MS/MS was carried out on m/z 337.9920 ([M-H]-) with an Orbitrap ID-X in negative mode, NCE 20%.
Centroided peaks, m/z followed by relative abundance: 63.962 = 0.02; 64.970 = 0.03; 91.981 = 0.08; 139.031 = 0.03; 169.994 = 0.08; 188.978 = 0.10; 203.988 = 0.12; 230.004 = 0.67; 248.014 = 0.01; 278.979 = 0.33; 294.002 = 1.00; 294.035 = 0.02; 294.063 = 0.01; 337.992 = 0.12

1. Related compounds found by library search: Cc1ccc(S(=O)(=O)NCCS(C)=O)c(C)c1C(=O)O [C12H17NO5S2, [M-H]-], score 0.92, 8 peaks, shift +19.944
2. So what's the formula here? C11H14ClNO5S2
3. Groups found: carboxylic acid, sulfonamide, benzene ring, aryl chloride
4. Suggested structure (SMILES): Cc1c(C(=O)O)cc(Cl)cc1S(=O)(=O)NCC[S+](C)[O-]
